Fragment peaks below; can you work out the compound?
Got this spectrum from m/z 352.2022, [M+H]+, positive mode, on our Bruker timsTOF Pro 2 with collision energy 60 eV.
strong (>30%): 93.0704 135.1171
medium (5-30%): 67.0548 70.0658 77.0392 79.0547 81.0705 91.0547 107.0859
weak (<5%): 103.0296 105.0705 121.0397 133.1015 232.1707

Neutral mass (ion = [M+H]+): 352.2022 - 1.0073 = 351.1949 Da.
Of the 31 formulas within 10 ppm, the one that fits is C21H25N3O2 (+0.7 ppm, RDBE 11).
Fragment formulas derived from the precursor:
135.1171 C10H15+, loss of C11H11N3O2
107.0859 C8H11+, loss of C13H15N3O2
93.0704 C7H9+, loss of C14H17N3O2
81.0705 C6H9+, loss of C15H17N3O2
79.0547 C6H7+, loss of C15H19N3O2
70.0658 C4H8N+, loss of C17H18N2O2; pyrrolinium (proline/pyrrolidine immonium)
What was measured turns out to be N#Cc1ccc(OC2CCN(C(=O)C3C4CC5CC(C4)CC3C5)C2)nc1, i.e. C21H25N3O2.
